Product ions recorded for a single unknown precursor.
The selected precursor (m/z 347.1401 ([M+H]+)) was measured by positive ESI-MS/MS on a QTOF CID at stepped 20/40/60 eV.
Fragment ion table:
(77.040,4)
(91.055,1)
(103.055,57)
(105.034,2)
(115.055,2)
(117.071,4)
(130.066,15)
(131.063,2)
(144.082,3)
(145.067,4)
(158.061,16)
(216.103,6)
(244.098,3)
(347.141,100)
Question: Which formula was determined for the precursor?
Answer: C21H19N2O3+
Question: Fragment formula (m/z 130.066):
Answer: C9H8N+
Question: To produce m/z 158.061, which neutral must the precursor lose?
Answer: C11H11NO2
Question: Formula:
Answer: C21H18N2O3
Question: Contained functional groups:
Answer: imide; benzene ring
Question: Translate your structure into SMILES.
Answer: CC1(c2ccccc2)CC(=O)N(Cc2coc(-c3ccccc3)n2)C1=O
